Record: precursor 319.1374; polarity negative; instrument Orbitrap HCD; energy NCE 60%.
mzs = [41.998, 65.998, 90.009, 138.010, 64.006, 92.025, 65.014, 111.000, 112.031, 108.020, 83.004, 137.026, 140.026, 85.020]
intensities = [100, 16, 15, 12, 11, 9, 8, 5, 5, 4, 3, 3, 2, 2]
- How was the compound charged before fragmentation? [M-H]-
- Identify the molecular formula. C16H18F2N4O
- What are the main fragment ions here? 138.010 C5HFN3O-; 112.031 C4H3FN3-; 92.025 C4H2N3-; 90.009 C4N3-; 65.998 C3NO-; 65.014 C3HN2-; 64.006 C3N2-; 41.998 CNO-
- Molecular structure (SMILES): Cc1ccccc1CC1CN(C(=O)Nc2cnn(C(F)F)c2)C1
